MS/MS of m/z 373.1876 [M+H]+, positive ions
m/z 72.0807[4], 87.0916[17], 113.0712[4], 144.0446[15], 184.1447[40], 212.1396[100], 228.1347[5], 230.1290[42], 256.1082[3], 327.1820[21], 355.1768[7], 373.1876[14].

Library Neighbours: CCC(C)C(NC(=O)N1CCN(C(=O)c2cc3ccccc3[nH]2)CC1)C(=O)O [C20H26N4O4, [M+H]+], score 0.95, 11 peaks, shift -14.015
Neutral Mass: 372.1798
Candidate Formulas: C12H24N10O2S (-0.3 ppm), C19H24N4O4 (+1.5 ppm), C12H21F5N8 (-1.6 ppm), C9H22F6N8O (-4.7 ppm), C10H29N8O3PS (-4.8 ppm); 34 CHNOPSFCl formulas within 5 ppm
Formula: C19H24N4O4
Fragments: 327.1820 C18H23N4O2+, 230.1290 C13H16N3O+, 212.1396 C10H18N3O2+, 184.1447 C9H18N3O+, 87.0916 C4H11N2+
Neutral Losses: CH2O2 (formic acid (or H2O + CO)) to 327.1820
Diagnostic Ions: 72.0807 = valine immonium
Smiles: CC(C)C(NC(=O)N1CCN(C(=O)c2cc3ccccc3[nH]2)CC1)C(=O)O
Name: N-{[4-(1H-indol-2-ylcarbonyl)piperazin-1-yl]carbonyl}-L-valine
Instrument: Orbitrap ID-X
Collision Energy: NCE 15%
